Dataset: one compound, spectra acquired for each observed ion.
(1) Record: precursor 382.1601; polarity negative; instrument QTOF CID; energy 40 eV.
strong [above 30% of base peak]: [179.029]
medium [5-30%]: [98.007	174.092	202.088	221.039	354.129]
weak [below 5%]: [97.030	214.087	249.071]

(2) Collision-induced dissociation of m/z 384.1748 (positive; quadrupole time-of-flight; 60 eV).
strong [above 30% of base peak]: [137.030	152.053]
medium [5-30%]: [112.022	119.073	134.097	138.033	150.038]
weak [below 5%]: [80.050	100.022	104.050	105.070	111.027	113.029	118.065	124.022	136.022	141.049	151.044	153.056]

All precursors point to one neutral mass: 383.1674 from 382.1601 as [M-H]-; 383.1675 from 384.1748 as [M+H]+.
Elemental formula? C21H25N3O2S. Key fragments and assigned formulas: from the [M+H]+ precursor, 152.053 C8H10NS+; 150.038 C8H8NS+; 137.030 C7H7NS+; 134.097 C9H12N+; 112.022 C5H6NS+. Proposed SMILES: C1(NC(=O)C2CC(=O)N(c3cccc(C)c3C)C2)(c2nc(C)cs2)CCC1.
